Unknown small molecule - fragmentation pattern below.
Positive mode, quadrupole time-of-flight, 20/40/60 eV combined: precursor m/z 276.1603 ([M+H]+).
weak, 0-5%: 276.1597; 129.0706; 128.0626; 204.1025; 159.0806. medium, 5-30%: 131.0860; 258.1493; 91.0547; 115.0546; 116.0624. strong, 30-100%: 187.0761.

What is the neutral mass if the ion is [M+H]+? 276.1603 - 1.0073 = 275.1530 Da.
Filtering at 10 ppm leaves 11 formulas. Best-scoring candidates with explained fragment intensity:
C9H21N7OS +0.7 ppm, 65%
C16H21NO3 +3.2 ppm, 100%
C11H22ClN5O +6.3 ppm, 67%
C10H22N5O2P +6.9 ppm, 76%
C9H18FN7O2 +8.8 ppm, 94%
Formula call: C16H21NO3 | +3.2 ppm | RDBE 7
Identify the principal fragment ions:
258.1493 C16H20NO2+, loss of water (H2O)
187.0761 C12H11O2+, loss of C4H11NO
131.0860 C10H11+, loss of C6H11NO3
116.0624 C9H8+, loss of C7H14NO3
115.0546 C9H7+, loss of C7H15NO3
Note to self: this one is c1(C)c(C(=O)NCC(O)CC)oc2c(C)ccc(C)c12, C16H21NO3.
No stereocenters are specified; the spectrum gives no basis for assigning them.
